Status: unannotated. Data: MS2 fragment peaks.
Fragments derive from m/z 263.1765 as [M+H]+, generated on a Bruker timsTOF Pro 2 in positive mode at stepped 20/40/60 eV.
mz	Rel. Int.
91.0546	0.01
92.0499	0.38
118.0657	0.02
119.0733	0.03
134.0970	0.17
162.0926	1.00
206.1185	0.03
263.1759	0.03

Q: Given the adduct [M+H]+, what is the neutral mass? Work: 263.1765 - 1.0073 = 262.1692 Da.
There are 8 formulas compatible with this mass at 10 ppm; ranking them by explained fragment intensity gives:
C15H22N2O2 +4.2 ppm, 100%
C10H23ClN6 +7.4 ppm, 63%
C8H22N8S +1.6 ppm, 2%
C10H20F2N6 -9.6 ppm, 2%
Top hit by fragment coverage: C15H22N2O2 [+4.2 ppm, RDBE 6]
Assigned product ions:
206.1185 C12H16NO2+, loss of C3H7N
162.0926 C10H12NO+, loss of C5H11NO
134.0970 C9H12N+, loss of C6H11NO2
119.0733 C8H9N+, loss of C7H14NO2
92.0499 C6H6N+, loss of C9H17NO2
Assign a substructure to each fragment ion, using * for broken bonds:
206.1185 *c1cccc(C(=O)N(CCO)C2CC2)c1
162.0926 *C(=O)c1cccc(NC(C)C)c1
134.0970 *c1cccc(NC(C)C)c1
92.0499 *Nc1cccc(*)c1
This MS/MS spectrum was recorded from CC(C)Nc1cccc(C(=O)N(CCO)C2CC2)c1, which has the formula C15H22N2O2.
